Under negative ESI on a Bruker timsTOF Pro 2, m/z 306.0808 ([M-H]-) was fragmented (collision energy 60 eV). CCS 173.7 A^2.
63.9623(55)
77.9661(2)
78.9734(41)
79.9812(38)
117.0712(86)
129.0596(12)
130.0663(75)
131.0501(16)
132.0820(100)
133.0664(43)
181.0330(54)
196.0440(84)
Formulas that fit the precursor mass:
C15H17NO4S (+0.8 ppm), C17H19Cl2N (-4.5 ppm), C9H20Cl2FN3O3 (+4.9 ppm), C8H14FN7O3S (+5.8 ppm), C13H16F3NO2S (+8.8 ppm); 47 CHNOPSFCl formulas within 10 ppm
Molecular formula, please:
C15H17NO4S
What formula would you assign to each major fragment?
196.0440 C9H10NO2S-, 181.0330 C9H9O2S-, 117.0712 C9H9-, 78.9734 HNO2S-, 63.9623 O2S-
Which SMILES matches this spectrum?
C#CCCC(NS(=O)(=O)c1ccc2c(c1)CCC2)C(=O)O
Identify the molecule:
(2S)-2-(2,3-dihydro-1H-indene-5-sulfonamido)hex-5-ynoic acid
